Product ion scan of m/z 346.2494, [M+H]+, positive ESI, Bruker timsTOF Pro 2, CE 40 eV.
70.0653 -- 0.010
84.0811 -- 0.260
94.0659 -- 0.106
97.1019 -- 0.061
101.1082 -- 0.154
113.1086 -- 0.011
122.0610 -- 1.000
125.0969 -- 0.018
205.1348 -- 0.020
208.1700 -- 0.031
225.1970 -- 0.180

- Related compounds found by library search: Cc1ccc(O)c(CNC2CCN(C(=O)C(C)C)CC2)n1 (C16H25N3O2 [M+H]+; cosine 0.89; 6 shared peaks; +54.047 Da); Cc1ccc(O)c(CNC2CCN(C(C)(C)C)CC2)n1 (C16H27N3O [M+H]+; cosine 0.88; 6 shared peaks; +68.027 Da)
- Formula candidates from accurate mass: C20H31N3O2 (+1.4 ppm), C17H32FN3O3 (-1.9 ppm), C15H32ClN7 (+3.9 ppm); 14 CHNOPSFCl formulas within 10 ppm
- From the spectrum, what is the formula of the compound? C20H31N3O2
- Which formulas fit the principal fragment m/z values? 225.1970 C13H25N2O+, 122.0610 C7H8NO+, 84.0811 C5H10N+
- Any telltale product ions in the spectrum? 84.0811 = tetrahydropyridinium (piperidine type)
- Please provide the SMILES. Cc1ccc(O)c(CN2CCC(NC(=O)CC3CCCCC3)CC2)n1
